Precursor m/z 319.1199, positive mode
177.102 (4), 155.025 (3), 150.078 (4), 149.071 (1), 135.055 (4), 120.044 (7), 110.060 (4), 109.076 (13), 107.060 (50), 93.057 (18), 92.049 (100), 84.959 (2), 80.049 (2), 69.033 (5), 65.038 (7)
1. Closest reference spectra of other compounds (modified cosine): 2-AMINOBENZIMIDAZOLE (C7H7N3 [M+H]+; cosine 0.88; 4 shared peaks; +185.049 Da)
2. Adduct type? [M+H]+
3. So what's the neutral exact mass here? 318.1135
4. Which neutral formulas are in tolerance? C10H16ClFN8O (+2.1 ppm), C17H19ClN2O2 (-2.8 ppm), C10H15F5N4O2 (+3.5 ppm); 32 CHNOPSFCl formulas within 5 ppm
5. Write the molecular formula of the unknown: C17H19ClN2O2
6. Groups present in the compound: amide, benzene ring, pyridine, aryl chloride
7. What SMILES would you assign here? Cc1cc(Cl)ccc1OCCCC(=O)NCc1cccnc1
8. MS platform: Orbitrap ID-X
9. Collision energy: 60% (normalized)
